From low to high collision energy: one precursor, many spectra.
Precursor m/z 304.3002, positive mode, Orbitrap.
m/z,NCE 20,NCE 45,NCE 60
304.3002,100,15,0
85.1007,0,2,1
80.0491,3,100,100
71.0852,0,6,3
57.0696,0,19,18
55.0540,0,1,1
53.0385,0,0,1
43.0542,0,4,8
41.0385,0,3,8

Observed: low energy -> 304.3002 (C21H38N+) base peak; high energy -> 80.0491 (C5H6N+) base peak.
1. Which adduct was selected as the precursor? [M]+
2. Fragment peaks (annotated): 80.0491 C5H6N+, 57.0696 C4H9+
3. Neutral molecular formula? C21H38N+
4. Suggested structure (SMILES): C(CC)CCCCCCCCCCCCC[n+]1ccccc1
5. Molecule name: Cetylpyridinium
